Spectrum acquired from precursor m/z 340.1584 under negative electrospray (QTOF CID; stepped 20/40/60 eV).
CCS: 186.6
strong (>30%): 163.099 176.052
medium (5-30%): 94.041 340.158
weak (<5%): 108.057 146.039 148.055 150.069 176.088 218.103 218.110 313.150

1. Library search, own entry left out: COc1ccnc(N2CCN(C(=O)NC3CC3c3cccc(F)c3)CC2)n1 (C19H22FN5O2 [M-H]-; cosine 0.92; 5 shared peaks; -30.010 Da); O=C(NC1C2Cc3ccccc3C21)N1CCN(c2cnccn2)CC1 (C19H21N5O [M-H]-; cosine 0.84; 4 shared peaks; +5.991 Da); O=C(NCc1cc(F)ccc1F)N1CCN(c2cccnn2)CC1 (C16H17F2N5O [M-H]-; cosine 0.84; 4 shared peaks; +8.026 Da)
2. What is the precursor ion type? [M-H]-
3. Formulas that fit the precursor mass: C17H27NO4S (-1.2 ppm), C18H20FN5O (+1.4 ppm), C14H28FNO5S (-4.5 ppm), C13H26F2N3O3P (-6.8 ppm), C12H25ClFN5O3 (+7.9 ppm); 38 CHNOPSFCl formulas within 10 ppm
4. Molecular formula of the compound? C18H20FN5O
5. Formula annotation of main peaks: 176.052 C10H7FNO-, 163.099 C8H11N4-, 108.057 C5H6N3-, 94.041 C4H4N3-
6. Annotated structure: O=C(NC1CC1c1ccc(F)cc1)N1CCN(c2cnccn2)CC1
